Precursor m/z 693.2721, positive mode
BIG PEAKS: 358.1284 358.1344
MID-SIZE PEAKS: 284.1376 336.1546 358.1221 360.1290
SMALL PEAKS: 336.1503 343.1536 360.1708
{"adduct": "[2M+Na]+", "formula": "C15H21N5O2S", "precursor_ion": "C30H42N10NaO4S2+", "instrument": "Bruker timsTOF Pro 2", "collision_energy": "40 eV", "ccs": "256.8"}
